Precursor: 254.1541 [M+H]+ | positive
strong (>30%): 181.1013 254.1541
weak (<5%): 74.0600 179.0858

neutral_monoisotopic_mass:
253.1467
What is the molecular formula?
C17H19NO
Resolved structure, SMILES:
CN1CCOC(c2ccccc2)c2ccccc2C1
Known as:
Nefopam
MS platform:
Orbitrap ID-X
Collision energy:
NCE 20%
